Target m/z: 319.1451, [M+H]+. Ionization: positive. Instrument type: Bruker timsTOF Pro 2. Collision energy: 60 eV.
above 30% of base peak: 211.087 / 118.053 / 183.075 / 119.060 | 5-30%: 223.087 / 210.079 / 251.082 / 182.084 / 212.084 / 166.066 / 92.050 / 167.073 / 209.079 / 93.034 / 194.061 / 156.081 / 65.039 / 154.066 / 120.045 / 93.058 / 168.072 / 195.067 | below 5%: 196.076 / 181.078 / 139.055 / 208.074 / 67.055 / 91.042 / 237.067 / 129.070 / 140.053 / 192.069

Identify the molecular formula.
C20H18N2O2
Identify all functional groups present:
amide; benzene ring
Elucidated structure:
O=C(CC1C=CCC1)Nc1ccc(-c2nc3ccccc3o2)cc1
